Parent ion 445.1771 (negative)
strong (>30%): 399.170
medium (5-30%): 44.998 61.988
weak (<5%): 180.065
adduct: [M+HCOO]-
formula: C25H24N2O3
groups: amide, methoxy, benzene ring, indole
smiles: COc1ccc(OCC(=O)NCC(c2ccccc2)c2c[nH]c3ccccc23)cc1
instrument: Orbitrap ID-X
collision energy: NCE 15
